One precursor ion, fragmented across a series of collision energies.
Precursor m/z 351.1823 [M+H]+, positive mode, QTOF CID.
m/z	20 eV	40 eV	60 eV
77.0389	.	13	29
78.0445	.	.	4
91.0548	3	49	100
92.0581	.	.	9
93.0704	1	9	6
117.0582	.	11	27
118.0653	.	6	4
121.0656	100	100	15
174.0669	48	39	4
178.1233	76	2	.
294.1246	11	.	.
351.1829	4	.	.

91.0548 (C7H7+) becomes the base peak at high energy, while 121.0656 (C8H9O+) holds that role at low energy.
Q: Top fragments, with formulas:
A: 294.1246 C17H16N3O2+; 178.1233 C11H16NO+; 174.0669 C9H8N3O+; 121.0656 C8H9O+; 117.0582 C8H7N+; 91.0548 C7H7+; 77.0389 C6H5+
Q: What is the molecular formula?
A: C20H22N4O2
Q: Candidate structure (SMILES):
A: COc1ccccc1CN(Cc1c(O)nnn1-c1ccccc1)C1CC1
